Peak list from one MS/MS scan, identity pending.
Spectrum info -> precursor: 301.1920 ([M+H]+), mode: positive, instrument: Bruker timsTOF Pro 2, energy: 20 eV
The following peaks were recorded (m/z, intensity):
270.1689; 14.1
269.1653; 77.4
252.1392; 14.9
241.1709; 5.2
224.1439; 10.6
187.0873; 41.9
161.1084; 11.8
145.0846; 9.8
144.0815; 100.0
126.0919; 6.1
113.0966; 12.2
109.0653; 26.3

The [M+H]+ assignment implies a neutral mass of 301.1920 - 1.0073 = 300.1847 Da.
Even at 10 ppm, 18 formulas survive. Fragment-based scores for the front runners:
C9H26FN6O2P +2.8 ppm, 60%
C18H24N2O2 +3.1 ppm, 88%
C8H22F2N8O2 +4.5 ppm, 45%
C11H21FN8O +8.3 ppm, 22%
Looks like C18H24N2O2 is the answer: fragments fit, +3.1 ppm, RDBE 8.
Sub-formulas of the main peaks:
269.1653 C17H21N2O+, loss of methanol (CH4O)
252.1392 C17H18NO+, loss of CH7NO
187.0873 C11H11N2O+, loss of C7H14O
161.1084 C10H13N2+, loss of C8H12O2
144.0815 C10H10N+, loss of C8H15NO2
113.0966 C7H13O+, loss of C11H12N2O
109.0653 C7H9O+, loss of C11H16N2O
Fragment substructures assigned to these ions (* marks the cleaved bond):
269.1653 *C1(C(=O)NCCc2c[nH]c3ccccc23)CCCCC1
187.0873 *C(=O)NCCc1c[nH]c2ccccc12
161.1084 *NCCc1c[nH]c2ccccc12
144.0815 *CCc1c[nH]c2ccccc12
Compound: COC1(C(=O)NCCc2c[nH]c3ccccc23)CCCCC1; Formula: C18H24N2O2
